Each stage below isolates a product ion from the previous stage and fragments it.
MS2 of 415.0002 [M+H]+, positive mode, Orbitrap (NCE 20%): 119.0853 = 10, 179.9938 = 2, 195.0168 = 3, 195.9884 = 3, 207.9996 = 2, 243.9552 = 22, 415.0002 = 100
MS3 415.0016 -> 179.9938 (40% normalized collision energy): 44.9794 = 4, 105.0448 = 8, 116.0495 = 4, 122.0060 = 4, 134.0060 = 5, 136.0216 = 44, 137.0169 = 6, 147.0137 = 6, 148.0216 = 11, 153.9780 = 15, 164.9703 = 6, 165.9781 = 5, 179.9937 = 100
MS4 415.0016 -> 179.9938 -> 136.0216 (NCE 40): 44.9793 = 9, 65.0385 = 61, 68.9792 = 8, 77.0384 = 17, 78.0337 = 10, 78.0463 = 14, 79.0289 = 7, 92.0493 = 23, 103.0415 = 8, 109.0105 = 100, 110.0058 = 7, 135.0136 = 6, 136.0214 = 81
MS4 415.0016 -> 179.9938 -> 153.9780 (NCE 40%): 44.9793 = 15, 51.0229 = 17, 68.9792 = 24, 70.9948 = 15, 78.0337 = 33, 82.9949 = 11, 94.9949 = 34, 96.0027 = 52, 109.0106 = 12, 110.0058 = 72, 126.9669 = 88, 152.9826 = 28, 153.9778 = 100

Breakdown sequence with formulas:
C16H16ClN2O3S3+ -(C8H10ClNO3S)-> C8H6NS2+ -(CS)-> C7H6NS+
C16H16ClN2O3S3+ -(C8H10ClNO3S)-> C8H6NS2+ -(C2H2)-> C6H4NS2+
- What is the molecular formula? C16H15ClN2O3S3
- Structure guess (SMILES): CSc1nc2ccc(S(=O)(=O)NCCOc3ccc(Cl)cc3)cc2s1
